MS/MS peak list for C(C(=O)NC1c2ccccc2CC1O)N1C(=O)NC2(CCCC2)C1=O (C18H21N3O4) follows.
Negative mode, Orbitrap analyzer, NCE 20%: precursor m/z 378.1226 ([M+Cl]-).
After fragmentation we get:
S [over 30%]	342.145 [C18H20N3O4-] / 159.023
M [5 to 30%]	320.071
